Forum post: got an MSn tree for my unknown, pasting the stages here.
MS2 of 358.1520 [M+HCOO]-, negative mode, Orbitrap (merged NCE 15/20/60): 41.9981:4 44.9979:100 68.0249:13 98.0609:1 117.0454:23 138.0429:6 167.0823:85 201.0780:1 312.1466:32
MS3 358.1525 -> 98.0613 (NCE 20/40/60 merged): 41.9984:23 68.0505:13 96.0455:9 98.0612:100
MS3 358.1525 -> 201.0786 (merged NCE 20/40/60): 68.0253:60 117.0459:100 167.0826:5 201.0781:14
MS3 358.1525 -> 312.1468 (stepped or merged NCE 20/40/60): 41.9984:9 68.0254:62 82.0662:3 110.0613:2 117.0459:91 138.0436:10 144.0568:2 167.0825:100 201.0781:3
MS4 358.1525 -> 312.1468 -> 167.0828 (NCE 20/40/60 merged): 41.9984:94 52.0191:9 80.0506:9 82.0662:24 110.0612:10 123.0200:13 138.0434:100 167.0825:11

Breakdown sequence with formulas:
C17H20N5O4- -(C12H12N4O3)-> C5H8NO-
C17H20N5O4- -(C7H11NO3)-> C10H9N4O-
C17H20N5O4- -(CH2O2)-> C16H18N5O2- -(C8H7N3)-> C8H11N2O2-
State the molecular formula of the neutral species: C16H19N5O2
Elucidated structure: C(=O)(c1ccc(-n2cnnc2)cc1)N1CCCCC1C(=O)NC
